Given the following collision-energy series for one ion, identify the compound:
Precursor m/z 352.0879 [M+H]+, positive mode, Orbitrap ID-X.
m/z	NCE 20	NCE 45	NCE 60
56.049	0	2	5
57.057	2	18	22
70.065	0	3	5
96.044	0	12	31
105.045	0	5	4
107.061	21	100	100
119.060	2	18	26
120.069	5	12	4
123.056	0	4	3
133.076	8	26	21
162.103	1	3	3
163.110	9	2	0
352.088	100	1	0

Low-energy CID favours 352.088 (C16H19ClN3O2S+), whereas high-energy CID favours 107.061 (C6H7N2+).
{"fragments": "133.076 C8H9N2+, 120.069 C7H8N2+, 119.060 C7H7N2+, 107.061 C6H7N2+, 57.057 C3H7N+", "formula": "C16H18ClN3O2S", "smiles": "Cc1c(Cl)cccc1S(=O)(=O)N(C)C1CN(c2ccccn2)C1"}
